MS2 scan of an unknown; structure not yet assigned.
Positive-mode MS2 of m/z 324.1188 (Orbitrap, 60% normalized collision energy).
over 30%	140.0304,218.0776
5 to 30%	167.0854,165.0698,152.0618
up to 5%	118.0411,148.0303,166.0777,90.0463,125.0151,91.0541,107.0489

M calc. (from [M+H]+): 324.1188 - 1.0073 = 323.1115 Da
Mass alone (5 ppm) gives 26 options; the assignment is C20H15F2NO, error -2.0 ppm, RDBE 13.
Taking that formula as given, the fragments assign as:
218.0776 C13H10F2N+, loss of C7H6O
167.0854 C13H11+, loss of C7H5F2NO
165.0698 C13H9+, loss of C7H7F2NO
140.0304 C7H4F2N+, loss of C13H12O
118.0411 C8H6O+, loss of C12H10F2N
Fragment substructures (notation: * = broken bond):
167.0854 *C(c1ccccc1)c1ccccc1
165.0698 *C(c1ccccc1)c1ccccc1
Our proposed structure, O=C(Nc1c(F)cccc1F)C(c1ccccc1)c1ccccc1, matches the formula C20H15F2NO.
